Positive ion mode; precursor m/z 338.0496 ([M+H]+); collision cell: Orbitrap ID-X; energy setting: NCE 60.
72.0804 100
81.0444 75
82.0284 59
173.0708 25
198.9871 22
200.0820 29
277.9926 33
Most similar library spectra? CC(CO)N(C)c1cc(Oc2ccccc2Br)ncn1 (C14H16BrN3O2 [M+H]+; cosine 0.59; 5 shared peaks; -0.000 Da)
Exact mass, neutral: 337.0426
Elemental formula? C14H16BrN3O2
Which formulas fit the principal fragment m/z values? 277.9926 C11H9BrN3O+; 200.0820 C11H10N3O+; 173.0708 C10H9N2O+; 81.0444 C4H5N2+; 72.0804 C4H10N+
Does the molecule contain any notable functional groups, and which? alcohol, benzene ring, pyrimidine, aryl bromide
Structural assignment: n1cnc(N(C)CC(C)O)cc1Oc1ccccc1Br
